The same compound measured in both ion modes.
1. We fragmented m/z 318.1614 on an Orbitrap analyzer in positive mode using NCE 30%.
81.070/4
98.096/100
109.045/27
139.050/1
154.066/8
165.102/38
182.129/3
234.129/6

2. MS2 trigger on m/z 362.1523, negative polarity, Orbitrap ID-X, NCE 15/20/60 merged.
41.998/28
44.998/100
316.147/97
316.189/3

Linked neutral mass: 317.1541 from 318.1614 as [M+H]+, 317.1541 from 362.1523 as [M+HCOO]-
Empirical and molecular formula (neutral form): C17H20FN3O2. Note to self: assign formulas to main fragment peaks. from the [M+H]+ precursor, 234.129 C14H17FNO+; 165.102 C9H13N2O+; 154.066 C8H9FNO+; 109.045 C7H6F+; 98.096 C6H12N+. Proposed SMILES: Cc1noc(C2(NC(=O)Cc3ccc(F)cc3)CCCCC2)n1.
